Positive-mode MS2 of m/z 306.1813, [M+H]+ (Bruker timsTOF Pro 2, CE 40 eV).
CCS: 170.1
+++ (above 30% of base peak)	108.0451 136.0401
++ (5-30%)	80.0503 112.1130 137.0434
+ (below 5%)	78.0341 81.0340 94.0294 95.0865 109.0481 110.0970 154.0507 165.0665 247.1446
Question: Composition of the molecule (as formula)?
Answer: C16H23N3O3
Question: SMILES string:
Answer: CC(=O)NC(C)C1CCN(C(=O)c2ncoc2C2CC2)CC1
